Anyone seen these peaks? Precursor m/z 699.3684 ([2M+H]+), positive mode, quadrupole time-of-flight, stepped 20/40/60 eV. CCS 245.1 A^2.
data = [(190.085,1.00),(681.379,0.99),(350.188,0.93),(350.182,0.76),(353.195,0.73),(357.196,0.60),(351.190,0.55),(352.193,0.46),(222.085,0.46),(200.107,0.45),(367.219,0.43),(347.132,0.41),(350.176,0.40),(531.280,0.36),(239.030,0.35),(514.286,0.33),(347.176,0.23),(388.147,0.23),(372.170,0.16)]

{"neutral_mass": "349.1790", "formula": "C21H23N3O2", "smiles": "CC1CN(C(=O)Nc2c(-c3ccccc3)[nH]c3ccccc23)CCCO1", "name": "2-methyl-N-(2-phenyl-1H-indol-3-yl)-1,4-oxazepane-4-carboxamide"}
